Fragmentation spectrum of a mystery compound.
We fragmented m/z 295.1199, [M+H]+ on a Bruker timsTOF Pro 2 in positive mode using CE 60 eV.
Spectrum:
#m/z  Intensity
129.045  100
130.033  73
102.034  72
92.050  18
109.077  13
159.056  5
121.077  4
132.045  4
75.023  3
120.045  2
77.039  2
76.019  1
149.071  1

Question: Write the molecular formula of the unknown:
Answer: C16H14N4O2
Question: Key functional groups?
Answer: amide; benzene ring; pyridine
Question: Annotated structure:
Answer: Cc1cccc(NC(=O)Cn2c(=O)cnc3ccccc32)n1
